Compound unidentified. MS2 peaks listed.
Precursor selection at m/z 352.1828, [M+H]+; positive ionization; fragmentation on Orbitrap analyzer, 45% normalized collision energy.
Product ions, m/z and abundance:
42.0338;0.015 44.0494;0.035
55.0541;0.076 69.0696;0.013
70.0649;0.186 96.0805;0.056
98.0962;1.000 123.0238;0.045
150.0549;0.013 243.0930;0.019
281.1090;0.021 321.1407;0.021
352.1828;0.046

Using [M+H]+, the arithmetic 352.1828 - 1.0073 gives 351.1755 Da for M.
Mass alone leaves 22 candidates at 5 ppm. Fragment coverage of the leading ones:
C18H23F2N3O2 -0.9 ppm, 97%
C19H27FNO2P -2.3 ppm, 99%
C21H22FN3O +2.4 ppm, 99%
C14H30N3O3PS +2.8 ppm, 99%
C11H20F3N9O +3.5 ppm, 99%
Equal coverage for C21H22FN3O and C11H20F3N9O in the MS/MS; the formula we report is C21H22FN3O (+2.4 ppm, RDBE 12).
Explaining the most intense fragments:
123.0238 C7H4FO+, loss of C14H19N3
98.0962 C6H12N+, loss of C15H11FN2O
96.0805 C6H10N+, loss of C15H13FN2O
70.0649 C4H8N+, loss of C17H15FN2O
55.0541 C4H7+, loss of C17H16FN3O
44.0494 C2H6N+, loss of C19H17FN2O
Output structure CN1CCC(c2c[nH]c3ccc(NC(=O)c4ccc(F)cc4)cc23)CC1, formula C21H22FN3O.
